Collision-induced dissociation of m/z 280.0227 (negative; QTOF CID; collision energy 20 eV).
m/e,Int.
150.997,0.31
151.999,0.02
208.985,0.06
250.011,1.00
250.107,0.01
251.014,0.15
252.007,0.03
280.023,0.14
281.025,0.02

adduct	[M-H]-
formula	C11H11N3O2S2
precursor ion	C11H10N3O2S2-
fragments	250.011 C10H8N3OS2-, 208.985 C8H5N2OS2-, 150.997 C6H3N2OS-
rdbe	8
groups	amide; thiazole
smiles	Cc1ncc(C(=O)Nc2nc3c(s2)COCC3)s1
